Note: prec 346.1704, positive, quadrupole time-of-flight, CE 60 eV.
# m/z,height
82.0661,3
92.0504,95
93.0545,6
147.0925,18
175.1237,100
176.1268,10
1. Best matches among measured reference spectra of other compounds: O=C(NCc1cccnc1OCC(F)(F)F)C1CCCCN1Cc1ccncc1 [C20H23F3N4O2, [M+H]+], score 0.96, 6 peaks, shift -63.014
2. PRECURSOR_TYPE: [M+H]+
3. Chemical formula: C17H23N5OS
4. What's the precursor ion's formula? C17H24N5OS+
5. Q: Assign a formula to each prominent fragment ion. 175.1237 C11H15N2+; 147.0925 C9H11N2+; 92.0504 C6H6N+
6. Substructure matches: amide, tertiary amine, pyridine, piperidine
7. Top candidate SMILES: CC(C)c1nnc(NC(=O)C2CCCCN2Cc2ccncc2)s1
